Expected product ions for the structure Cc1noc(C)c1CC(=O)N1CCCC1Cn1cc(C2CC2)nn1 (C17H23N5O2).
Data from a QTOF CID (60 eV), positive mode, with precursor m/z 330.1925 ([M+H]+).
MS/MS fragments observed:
+ (<5%): m/z 152.109 149.107 112.076 69.034
++ (5-30%): m/z 221.129 180.102 97.029 82.066 68.051
+++ (>30%): m/z 110.061 84.082
Ion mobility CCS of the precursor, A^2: 167.6
